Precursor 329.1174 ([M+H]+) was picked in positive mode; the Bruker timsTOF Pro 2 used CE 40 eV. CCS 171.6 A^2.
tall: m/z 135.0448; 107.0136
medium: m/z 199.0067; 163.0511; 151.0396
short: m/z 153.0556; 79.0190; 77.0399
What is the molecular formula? C14H20N2O5S
Annotated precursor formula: C14H21N2O5S+
Q: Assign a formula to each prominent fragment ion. 199.0067 C8H7O4S+, 135.0448 C8H7O2+, 107.0136 C6H3O2+
Which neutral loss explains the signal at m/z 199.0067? C6H14N2O
Which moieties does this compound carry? amide; sulfonamide; benzene ring
Proposed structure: CCCCN(CC(N)=O)S(=O)(=O)c1ccc2c(c1)OCCO2
